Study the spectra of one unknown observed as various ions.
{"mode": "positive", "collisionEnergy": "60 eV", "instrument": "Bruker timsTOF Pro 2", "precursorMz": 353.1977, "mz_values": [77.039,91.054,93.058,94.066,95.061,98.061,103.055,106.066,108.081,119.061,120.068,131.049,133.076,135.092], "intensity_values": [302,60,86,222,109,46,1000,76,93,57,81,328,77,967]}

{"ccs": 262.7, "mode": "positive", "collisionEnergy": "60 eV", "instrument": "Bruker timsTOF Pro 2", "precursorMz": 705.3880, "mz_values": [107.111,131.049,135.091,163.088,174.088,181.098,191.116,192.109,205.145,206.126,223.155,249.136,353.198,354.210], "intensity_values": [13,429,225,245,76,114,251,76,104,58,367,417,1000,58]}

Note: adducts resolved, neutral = 352.1904 from 353.1977 as [M+H]+, 352.1904 from 705.3880 as [2M+H]+.
FORMULA: C20H24N4O2
FRAGMENTS: from the [M+H]+ precursor, 135.092 C8H11N2+; 131.049 C9H7O+; 103.055 C8H7+; 94.066 C6H8N+; 77.039 C6H5+
SMILES: Cn1ncc2c1CC(C(=O)N1CCNC(=O)CC1c1ccccc1)CC2
